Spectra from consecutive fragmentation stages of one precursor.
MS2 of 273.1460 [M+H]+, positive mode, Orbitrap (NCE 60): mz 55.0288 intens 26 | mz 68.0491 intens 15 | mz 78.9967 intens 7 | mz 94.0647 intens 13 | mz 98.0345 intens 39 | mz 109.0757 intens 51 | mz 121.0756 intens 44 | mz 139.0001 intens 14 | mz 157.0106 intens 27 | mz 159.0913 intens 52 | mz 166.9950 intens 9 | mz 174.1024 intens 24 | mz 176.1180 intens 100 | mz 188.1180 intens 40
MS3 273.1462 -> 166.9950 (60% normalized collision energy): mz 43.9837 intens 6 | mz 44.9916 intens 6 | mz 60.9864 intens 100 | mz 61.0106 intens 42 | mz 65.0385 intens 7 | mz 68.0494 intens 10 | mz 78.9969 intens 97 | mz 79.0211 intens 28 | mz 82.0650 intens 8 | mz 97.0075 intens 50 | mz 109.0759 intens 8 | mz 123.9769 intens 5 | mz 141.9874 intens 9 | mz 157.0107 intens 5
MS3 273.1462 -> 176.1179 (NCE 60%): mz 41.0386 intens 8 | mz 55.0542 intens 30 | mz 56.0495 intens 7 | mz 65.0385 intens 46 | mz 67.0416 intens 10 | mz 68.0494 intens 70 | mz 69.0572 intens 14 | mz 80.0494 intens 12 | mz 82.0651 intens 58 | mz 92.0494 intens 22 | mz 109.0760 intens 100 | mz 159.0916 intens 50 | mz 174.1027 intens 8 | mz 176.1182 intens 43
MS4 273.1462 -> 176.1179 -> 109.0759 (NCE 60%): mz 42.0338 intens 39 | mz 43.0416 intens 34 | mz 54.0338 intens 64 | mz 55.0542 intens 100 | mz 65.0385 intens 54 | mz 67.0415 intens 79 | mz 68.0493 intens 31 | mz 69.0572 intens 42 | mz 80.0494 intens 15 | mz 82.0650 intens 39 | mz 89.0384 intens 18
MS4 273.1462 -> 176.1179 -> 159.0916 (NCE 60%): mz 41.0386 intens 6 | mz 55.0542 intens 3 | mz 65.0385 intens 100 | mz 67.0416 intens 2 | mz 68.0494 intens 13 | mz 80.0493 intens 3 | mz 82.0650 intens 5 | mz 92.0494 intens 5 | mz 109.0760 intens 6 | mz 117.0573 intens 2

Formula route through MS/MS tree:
C13H17N6O+ -(C3H3N3O)-> C10H14N3+ -(H3N)-> C10H11N2+
{"formula": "C13H16N6O", "smiles": "O=c1[nH]nc(CNc2nc(C3CC3)nc3c2CCC3)[nH]1"}
